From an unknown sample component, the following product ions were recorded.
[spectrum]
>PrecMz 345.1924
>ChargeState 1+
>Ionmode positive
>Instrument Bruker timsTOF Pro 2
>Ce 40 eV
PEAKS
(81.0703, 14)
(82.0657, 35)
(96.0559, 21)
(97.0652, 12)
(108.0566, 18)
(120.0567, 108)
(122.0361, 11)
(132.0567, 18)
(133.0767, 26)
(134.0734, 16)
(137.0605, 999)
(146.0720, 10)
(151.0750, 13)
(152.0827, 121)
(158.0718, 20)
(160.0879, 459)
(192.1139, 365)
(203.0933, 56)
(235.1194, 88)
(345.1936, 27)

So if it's [M+H]+, the molecule itself is 345.1924 - 1.0073 = 344.1851 Da.
44 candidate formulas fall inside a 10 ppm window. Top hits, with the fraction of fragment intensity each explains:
C9H26FN8O3P +0.5 ppm, 99%
C18H24N4O3 +0.8 ppm, 100%
C11H24N10OS -1.2 ppm, 97%
C16H29N2O4P -4.0 ppm, 100%
C17H29ClN2O3 -4.5 ppm, 99%
Fragment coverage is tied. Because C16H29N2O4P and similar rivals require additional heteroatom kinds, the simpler C18H24N4O3 is chosen (+0.8 ppm; RDBE 9).
How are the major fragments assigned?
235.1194 C11H15N4O2+, loss of C7H10O
203.0933 C10H11N4O+, loss of C8H14O2
192.1139 C10H14N3O+, loss of C8H11NO2
160.0879 C9H10N3+, loss of C9H15NO3
152.0827 C7H10N3O+, loss of C11H15NO2
137.0605 C8H9O2+, loss of C10H16N4O
120.0567 C6H6N3+, loss of C12H19NO3
Here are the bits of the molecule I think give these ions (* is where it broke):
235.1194 *C(=O)NCC1CC(OC)CN1c1ccncn1
203.0933 *C(=O)NCC1CC(*)CN1c1ccncn1
192.1139 *CC1CC(OC)CN1c1ccncn1
160.0879 *CC1CC(*)CN1c1ccncn1
Hence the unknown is CCc1oc(C(=O)NCC2CC(OC)CN2c2ccncn2)cc1C, corresponding to C18H24N4O3.
